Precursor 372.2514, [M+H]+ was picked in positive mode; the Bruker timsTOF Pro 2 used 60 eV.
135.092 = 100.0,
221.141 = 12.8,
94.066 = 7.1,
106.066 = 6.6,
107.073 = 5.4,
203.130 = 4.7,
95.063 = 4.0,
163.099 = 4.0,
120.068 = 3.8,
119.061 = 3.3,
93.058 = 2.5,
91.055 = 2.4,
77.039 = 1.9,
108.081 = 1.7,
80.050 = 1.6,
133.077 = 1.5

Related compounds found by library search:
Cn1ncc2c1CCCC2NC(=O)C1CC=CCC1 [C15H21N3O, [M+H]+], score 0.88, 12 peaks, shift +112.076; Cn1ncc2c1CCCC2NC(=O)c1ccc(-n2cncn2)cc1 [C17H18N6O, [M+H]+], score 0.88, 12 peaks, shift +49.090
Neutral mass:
371.2434
MolecularFormula:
C19H29N7O
Assign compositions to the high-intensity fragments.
221.141 C11H17N4O+, 203.130 C11H15N4+, 163.099 C8H11N4+, 135.092 C8H11N2+, 107.073 C7H9N+, 106.066 C7H8N+, 95.063 C5H7N2+, 94.066 C6H8N+
Compound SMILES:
CN(C)c1cc(N2CC(O)CC2CNCc2c3c(nn2C)CCC3)ncn1
